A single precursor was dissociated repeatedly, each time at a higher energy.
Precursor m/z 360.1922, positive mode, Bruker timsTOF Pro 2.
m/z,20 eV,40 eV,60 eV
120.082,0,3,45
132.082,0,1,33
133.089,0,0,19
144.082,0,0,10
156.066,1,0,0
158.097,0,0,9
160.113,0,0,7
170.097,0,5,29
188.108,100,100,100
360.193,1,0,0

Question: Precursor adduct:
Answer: [M+H]+
Question: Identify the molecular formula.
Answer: C19H25N3O4
Question: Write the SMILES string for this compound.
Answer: CC(=O)N1CC(O)CC1C(=O)NC(C)c1ccc(N2CCCC2=O)cc1
Question: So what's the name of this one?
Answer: (2R,4R)-1-acetyl-4-hydroxy-N-{1-[4-(2-oxopyrrolidin-1-yl)phenyl]ethyl}pyrrolidine-2-carboxamide
